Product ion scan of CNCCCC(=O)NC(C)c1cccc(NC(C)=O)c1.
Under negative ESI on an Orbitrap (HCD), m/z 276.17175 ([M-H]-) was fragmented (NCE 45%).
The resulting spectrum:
abundant, above 30% of base peak: 92.05003 [C6H6N-]	118.06572 [C8H8N-]	160.07617 [C10H10NO-]	234.16042 [C13H20N3O-]
less abundant, 5-30%: 98.06062 [C5H8NO-]	134.06058 [C8H8NO-]	135.09216 [C8H11N2-]	161.07115 [C9H9N2O-]
